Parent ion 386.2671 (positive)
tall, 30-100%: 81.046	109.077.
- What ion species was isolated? [M+H]+
- Suggest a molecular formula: C20H31N7O
- What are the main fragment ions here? 109.077 C6H9N2+, 81.046 C4H5N2+
- Resolved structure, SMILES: CCn1cc(CN(C(=O)c2nc(C)c(C)c(N3CCC(N)C3)n2)C(C)C)cn1
- MS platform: Bruker timsTOF Pro 2
- Which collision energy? 60 eV
- Collision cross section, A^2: 196.6
